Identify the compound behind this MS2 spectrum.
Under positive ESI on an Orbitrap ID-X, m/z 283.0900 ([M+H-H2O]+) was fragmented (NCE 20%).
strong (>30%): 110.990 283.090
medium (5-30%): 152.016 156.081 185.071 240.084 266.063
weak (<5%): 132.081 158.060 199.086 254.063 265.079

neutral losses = H3N (ammonia) to 266.063
formula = C16H16N2O2S
groups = amide, alcohol, benzene ring, indole, thiophene
smiles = Cn1ccc2cc(C(O)CNC(=O)c3ccsc3)ccc21
